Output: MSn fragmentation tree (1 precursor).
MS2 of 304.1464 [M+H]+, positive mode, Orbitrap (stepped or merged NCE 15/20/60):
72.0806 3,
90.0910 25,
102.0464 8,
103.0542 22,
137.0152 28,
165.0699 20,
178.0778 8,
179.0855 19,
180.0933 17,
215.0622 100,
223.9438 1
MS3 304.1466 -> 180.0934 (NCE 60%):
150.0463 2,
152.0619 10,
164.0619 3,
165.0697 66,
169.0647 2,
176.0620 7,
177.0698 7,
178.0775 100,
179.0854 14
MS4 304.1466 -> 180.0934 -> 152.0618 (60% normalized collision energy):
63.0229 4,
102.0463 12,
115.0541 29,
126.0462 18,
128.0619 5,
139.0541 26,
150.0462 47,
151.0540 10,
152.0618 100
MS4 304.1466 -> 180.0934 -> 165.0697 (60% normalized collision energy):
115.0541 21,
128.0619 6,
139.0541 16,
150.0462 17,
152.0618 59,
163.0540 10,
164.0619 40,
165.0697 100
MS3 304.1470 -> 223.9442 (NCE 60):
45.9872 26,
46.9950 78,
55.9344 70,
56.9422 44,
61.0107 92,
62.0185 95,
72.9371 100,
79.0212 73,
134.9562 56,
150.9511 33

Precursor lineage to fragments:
C18H23ClNO+ -(C4H11ClNO)-> C14H12+ -(C2H4)-> C12H8+
C18H23ClNO+ -(C4H11ClNO)-> C14H12+ -(CH3)-> C13H9+
1. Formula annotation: C18H22ClNO
2. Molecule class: Diphenylmethanes
3. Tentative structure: c1ccccc1C(C)(OCCN(C)C)c1ccc(Cl)cc1
4. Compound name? Chlorphenoxamine
